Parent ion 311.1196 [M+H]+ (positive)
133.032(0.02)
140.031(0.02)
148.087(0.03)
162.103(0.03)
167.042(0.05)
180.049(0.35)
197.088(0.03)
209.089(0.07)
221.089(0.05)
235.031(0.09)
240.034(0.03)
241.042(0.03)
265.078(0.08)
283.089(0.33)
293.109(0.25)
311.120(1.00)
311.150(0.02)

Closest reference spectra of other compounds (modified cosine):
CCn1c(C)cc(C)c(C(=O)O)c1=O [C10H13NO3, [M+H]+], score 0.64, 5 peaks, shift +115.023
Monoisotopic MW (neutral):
310.1129
Possible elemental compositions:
C13H18F4N2S (-1.2 ppm), C9H17F2N6O2P (+1.5 ppm), C15H16F2N2O3 (-1.9 ppm), C10H19FN4O4S (+3.9 ppm), C17H20ClFO2 (-4.1 ppm); 26 CHNOPSFCl formulas within 5 ppm
Molecular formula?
C15H16F2N2O3
From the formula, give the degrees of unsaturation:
8
Elucidated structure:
c1c(F)c(NCCC)c(F)c2c1c(=O)c(C(=O)O)cn2CC
Instrument:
Orbitrap ID-X, MSn scans merged into one pseudo-MS2
Energy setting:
stepped or merged NCE 15/20/40/45/60
